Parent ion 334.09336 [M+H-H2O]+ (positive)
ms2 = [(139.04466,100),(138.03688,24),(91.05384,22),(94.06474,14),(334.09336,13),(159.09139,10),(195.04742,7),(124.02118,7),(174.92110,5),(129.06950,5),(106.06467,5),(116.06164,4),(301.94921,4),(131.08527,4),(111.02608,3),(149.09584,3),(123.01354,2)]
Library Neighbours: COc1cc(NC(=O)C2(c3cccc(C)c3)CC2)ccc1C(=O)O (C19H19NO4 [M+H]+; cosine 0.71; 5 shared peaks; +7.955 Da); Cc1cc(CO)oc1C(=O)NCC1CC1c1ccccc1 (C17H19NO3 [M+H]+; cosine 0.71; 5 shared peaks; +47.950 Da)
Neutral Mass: 351.0963
Candidate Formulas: C9H14F5N5O4 (+0.2 ppm), C9H23ClFN5O2S2 (+0.2 ppm), C17H21NO3S2 (+1.0 ppm), C10H18F4N3O4P (-1.3 ppm), C14H22FNO4S2 (-2.2 ppm); 46 CHNOPSFCl formulas within 5 ppm
Formula: C17H21NO3S2
Precursor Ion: C17H20NO2S2+
Smiles: CC(O)(CNS(=O)(=O)c1ccc2c(c1)CCCC2)c1cccs1
Instrument: Orbitrap ID-X
Collision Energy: merged NCE 15/20/60
